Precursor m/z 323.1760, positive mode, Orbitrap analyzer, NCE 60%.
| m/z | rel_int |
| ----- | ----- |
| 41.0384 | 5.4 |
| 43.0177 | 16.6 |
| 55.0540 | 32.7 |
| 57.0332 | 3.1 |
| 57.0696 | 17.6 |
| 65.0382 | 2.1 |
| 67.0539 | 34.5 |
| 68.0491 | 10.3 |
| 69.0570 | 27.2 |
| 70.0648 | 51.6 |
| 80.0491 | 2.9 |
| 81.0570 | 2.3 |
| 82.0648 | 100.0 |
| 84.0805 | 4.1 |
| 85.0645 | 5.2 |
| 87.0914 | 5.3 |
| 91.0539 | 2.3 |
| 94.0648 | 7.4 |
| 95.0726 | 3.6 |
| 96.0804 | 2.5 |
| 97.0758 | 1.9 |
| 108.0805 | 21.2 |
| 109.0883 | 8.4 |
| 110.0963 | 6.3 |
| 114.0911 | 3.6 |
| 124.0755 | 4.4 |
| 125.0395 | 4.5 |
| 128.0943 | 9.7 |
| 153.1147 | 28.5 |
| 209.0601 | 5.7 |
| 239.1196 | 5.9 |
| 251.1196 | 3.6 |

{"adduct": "[M+H]+", "neutral_mass": "322.1693", "candidate_formulas": "C17H23FN2O3 (-1.7 ppm), C12H23F5N2O2 (+2.3 ppm), C12H26N4O4S (+3.9 ppm); 15 CHNOPSFCl formulas within 5 ppm", "formula": "C17H23FN2O3", "fragments": "153.1147 C9H15NO+, 82.0648 C5H8N+, 70.0648 C4H8N+, 67.0539 C5H7+, 55.0540 C4H7+", "diagnostic_ions": "70.0648 = pyrrolinium (proline/pyrrolidine immonium), 57.0696 = butyl cation", "smiles": "O=C(COc1ccc(F)cc1)NC1CCN(C2CCOCC2)C1"}
